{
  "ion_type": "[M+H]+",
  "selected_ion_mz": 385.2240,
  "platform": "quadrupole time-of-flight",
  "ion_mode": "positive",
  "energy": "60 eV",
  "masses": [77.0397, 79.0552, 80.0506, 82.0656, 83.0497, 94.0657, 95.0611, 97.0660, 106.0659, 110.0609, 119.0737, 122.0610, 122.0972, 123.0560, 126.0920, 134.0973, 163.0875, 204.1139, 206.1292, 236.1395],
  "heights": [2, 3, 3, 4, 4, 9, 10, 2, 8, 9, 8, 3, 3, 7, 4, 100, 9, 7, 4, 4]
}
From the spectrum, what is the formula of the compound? C21H28N4O3. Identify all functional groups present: amide; methoxy; tertiary amine; benzene ring; piperidine. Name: 2-[4-(3-cyclopropyl-1,2,4-oxadiazol-5-yl)-4-methoxypiperidin-1-yl]-N-(3-ethylphenyl)acetamide. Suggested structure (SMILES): CCc1cccc(NC(=O)CN2CCC(OC)(c3nc(C4CC4)no3)CC2)c1.
